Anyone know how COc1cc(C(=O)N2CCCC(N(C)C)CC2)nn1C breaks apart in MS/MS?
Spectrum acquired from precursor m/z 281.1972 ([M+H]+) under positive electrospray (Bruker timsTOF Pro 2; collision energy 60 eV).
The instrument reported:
{"MZ": [81.045, 96.032, 124.027, 139.051], "height": [2, 12, 51, 100]}
Collision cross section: 164.6
